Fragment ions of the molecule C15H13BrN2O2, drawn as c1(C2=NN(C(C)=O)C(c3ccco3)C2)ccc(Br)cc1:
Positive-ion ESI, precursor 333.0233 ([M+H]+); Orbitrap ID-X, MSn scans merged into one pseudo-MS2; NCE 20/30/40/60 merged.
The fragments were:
INTENSE (over 30%): 144.0680 [C9H8N2+]; 222.9866 [C9H8BrN2+]. MODERATE (5 to 30%): 77.0385 [C6H5+]; 89.0385; 90.0462; 95.0490 [C6H7O+]; 115.0541; 117.0571 [C8H7N+]; 143.0603 [C9H7N2+]; 273.9863 [C13H9BrNO+]; 291.0129 [C13H12BrN2O+]. FAINT (up to 5%): 51.0229 [C4H3+]; 105.0446 [C6H5N2+]; 116.0493 [C8H6N+]; 118.0524 [C7H6N2+]; 167.0729 [C12H9N+]; 333.0232 [C15H14BrN2O2+].
